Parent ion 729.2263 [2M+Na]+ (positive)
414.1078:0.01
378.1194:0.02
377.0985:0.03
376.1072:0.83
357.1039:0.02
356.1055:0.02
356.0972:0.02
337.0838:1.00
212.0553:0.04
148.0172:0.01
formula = C19H16FN3O3
name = 5-fluoro-N-{[5-(2-methoxyphenyl)-1,3,4-oxadiazol-2-yl]methyl}-2-(prop-2-yn-1-yloxy)aniline
smiles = C#CCOc1ccc(F)cc1NCc1nnc(-c2ccccc2OC)o1
instrument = Bruker timsTOF Pro 2
collision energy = 40 eV
ccs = 258.3
